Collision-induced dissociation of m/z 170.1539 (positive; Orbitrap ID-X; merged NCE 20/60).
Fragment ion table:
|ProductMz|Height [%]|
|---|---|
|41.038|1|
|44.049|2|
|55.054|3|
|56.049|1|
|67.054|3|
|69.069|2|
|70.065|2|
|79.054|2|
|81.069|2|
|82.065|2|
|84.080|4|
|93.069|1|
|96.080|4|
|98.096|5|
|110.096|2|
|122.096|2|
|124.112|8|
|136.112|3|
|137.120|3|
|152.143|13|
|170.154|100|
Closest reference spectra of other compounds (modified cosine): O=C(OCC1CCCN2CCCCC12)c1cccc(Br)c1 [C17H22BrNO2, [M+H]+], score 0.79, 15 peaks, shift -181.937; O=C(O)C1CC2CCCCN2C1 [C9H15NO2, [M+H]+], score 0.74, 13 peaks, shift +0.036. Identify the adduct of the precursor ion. [M+H]+. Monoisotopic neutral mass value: 169.1467. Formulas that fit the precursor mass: C10H19NO (-0.2 ppm). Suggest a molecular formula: C10H19NO. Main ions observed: 152.143 C10H18N+, 124.112 C8H14N+, 98.096 C6H12N+, 96.080 C6H10N+, 84.080 C5H10N+. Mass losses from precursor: H2O (water) to 152.143. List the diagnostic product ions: 84.080 = tetrahydropyridinium (piperidine type). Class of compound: Lupin alkaloids. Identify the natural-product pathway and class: Alkaloids / Lysine alkaloids / Quinolizidine alkaloids. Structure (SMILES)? OCC1CCCN2CCCCC12. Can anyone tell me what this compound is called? Lupinine.
